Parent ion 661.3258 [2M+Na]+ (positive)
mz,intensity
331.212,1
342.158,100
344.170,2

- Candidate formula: C20H21N3O
- Which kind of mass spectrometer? Bruker timsTOF Pro 2
- Collision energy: 60 eV
- Collision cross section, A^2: 259.9
